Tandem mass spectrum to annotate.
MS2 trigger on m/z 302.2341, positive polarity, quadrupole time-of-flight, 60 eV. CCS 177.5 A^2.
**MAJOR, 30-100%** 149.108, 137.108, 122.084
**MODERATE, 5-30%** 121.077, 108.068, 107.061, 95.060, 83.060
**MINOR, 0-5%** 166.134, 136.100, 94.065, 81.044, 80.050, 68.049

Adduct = [M+H]+
Neutral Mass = 301.2266
Precursor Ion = C17H28N5+
Fragments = 149.108 C9H13N2+, 137.108 C8H13N2+, 122.084 C7H10N2+, 107.061 C6H7N2+, 95.060 C5H7N2+
Formula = C17H27N5
Rdbe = 7
Groups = secondary amine, imidazole, pyrazole
Smiles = CC(C)(C)c1n[nH]cc1CNCCc1cn2c(n1)CCCC2
Name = [(3-tert-butyl-1H-pyrazol-4-yl)methyl](2-{5H,6H,7H,8H-imidazo[1,2-a]pyridin-2-yl}ethyl)amine
